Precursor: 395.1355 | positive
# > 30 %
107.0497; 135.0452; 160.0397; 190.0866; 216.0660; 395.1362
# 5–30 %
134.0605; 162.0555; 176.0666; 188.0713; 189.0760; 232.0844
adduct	[M+H]+
candidate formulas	C11H20F2N10S2 (+0.1 ppm), C15H21F3N4O3S (-1.1 ppm), C20H18N4O5 (+1.3 ppm), C9H22F3N8O2PS (+1.5 ppm), C12H20ClF5N6O (-6.4 ppm); 159 CHNOPSFCl formulas within 10 ppm
formula	C20H18N4O5
fragments	162.0555 C9H8NO2+; 160.0397 C9H6NO2+; 135.0452 C8H7O2+; 134.0605 C8H8NO+; 107.0497 C7H7O+
rdbe	14
smiles	Cc1c(C(=O)NCc2ccc(C(=O)O)cc2)nnn1-c1ccc2c(c1)OCCO2
instrument	Bruker timsTOF Pro 2
collision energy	20/40/60 eV combined
ccs	202.2
